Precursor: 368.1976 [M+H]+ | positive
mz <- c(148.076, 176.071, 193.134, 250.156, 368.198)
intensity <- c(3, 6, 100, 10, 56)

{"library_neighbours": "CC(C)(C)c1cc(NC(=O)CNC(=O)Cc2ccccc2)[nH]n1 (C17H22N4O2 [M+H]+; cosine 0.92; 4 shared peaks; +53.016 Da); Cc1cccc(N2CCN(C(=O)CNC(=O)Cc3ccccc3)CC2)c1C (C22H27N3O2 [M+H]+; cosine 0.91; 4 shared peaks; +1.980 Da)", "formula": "C21H25N3O3", "precursor_ion": "C21H26N3O3+", "fragments": "250.156 C13H20N3O2+; 193.134 C11H17N2O+; 176.071 C10H10NO2+; 148.076 C9H10NO+", "smiles": "C(NC(=O)Cc1ccccc1)C(=O)N1CCN(c2ccccc2OC)CC1", "name": "N-{2-[4-(2-methoxyphenyl)piperazin-1-yl]-2-oxoethyl}-2-phenylacetamide", "instrument": "Bruker timsTOF Pro 2", "collision_energy": "20 eV", "ccs": "185.3"}
